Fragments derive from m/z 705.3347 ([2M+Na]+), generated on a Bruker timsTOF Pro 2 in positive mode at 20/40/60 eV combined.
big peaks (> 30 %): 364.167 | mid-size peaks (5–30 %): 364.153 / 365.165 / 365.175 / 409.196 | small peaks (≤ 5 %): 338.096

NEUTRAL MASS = 341.1739
FORMULA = C19H23N3O3
